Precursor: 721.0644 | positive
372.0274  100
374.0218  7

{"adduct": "[2M+Na]+", "formula": "C12H13F2N3O3S2", "precursor_ion": "C24H26F4N6NaO6S4+", "instrument": "Bruker timsTOF Pro 2", "collision_energy": "20 eV", "ccs": "244.7"}
